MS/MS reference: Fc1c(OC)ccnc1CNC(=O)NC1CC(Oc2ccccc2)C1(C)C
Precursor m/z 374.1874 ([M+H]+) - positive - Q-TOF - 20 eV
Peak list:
140.051 7
157.078 100
183.057 84
192.139 5
374.188 16
Ion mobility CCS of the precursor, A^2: 197.7
